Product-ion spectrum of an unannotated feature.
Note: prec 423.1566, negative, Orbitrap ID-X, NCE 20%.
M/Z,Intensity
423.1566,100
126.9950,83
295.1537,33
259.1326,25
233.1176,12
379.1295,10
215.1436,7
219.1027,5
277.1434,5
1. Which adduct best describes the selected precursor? [M-H]-
2. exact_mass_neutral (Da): 424.1653
3. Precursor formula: C22H28ClO6-
4. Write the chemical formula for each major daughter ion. 295.1537 C16H23O5-; 259.1326 C16H19O3-; 126.9950 C6H4ClO-
5. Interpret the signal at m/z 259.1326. C16H19O3-
6. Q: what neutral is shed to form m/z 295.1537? C6H5ClO
7. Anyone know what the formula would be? C22H29ClO6
8. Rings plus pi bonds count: 8
9. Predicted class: Fatty Acyls / Eicosanoids
10. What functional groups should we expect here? carboxylic acid; alcohol; benzene ring; aryl chloride
11. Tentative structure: O=C(O)CCCC=CCC1C(O)CC(O)C1C=CC(O)COc1cccc(Cl)c1
12. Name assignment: cloprostenol
